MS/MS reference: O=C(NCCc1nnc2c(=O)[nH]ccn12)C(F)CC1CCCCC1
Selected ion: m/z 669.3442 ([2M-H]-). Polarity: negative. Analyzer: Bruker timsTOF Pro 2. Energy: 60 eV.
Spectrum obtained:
"108.0203","4"
"149.0470","11" = C6H5N4O-
"334.1682","100" = C16H21FN5O2-
CCS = 250.6
